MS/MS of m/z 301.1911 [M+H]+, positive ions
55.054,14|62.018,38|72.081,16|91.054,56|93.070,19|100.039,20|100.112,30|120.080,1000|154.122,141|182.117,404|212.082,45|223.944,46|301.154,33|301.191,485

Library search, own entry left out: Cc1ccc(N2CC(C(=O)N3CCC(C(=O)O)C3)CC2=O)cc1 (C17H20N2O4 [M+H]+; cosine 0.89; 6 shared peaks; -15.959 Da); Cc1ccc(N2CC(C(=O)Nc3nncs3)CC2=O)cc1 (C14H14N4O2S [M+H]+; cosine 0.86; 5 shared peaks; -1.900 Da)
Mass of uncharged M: 300.1838
What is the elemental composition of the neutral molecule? C18H24N2O2
Rings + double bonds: 8
Predicted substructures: amide, lactam, benzene ring
SMILES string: Cc1ccccc1N1CC(C(=O)N2CCCCCC2)CC1=O
MS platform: Orbitrap ID-X
Which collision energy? merged NCE 20/30/60
